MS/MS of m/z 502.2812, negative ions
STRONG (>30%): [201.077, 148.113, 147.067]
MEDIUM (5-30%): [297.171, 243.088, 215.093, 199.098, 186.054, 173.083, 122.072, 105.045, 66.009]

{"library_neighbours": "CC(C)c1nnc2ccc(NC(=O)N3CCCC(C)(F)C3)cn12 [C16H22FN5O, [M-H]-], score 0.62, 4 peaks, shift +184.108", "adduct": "[M-H]-", "candidate_formulas": "C28H41NO7 (+0.3 ppm), C21H47ClN3O6P (-1.2 ppm), C27H39F2N5S (-1.9 ppm), C29H37N5O3 (-2.3 ppm); 66 CHNOPSFCl formulas within 5 ppm", "formula": "C29H37N5O3", "name": "Filibuvir", "smiles": "Cc1cc(C)nc2nc(CC3=C(O)CC(CCc4cc(CC)nc(CC)c4)(C4CCCC4)OC3=O)nn12", "instrument": "Orbitrap ID-X", "collision_energy": "60% (normalized)"}
